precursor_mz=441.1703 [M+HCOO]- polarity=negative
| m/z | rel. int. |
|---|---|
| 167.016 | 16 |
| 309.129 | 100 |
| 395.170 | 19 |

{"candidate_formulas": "C19H28N2O5S (+0.5 ppm), C23H20N6O (+5.6 ppm), C10H27F2N6O6P (+5.9 ppm), C9H27ClF2N10OS (-6.5 ppm), C12H28ClF3N6OS (+8.8 ppm); 111 CHNOPSFCl formulas within 10 ppm", "formula": "C19H28N2O5S", "groups": "ester; amide; methoxy; sulfonamide; benzene ring", "smiles": "COC(=O)CCNC(=O)CCc1ccc(S(=O)(=O)N2CCCCCC2)cc1", "name": "methyl 3-{3-[4-(azepane-1-sulfonyl)phenyl]propanamido}propanoate", "instrument": "Bruker timsTOF Pro 2", "collision_energy": "20/40/60 eV combined", "ccs": "197.3"}
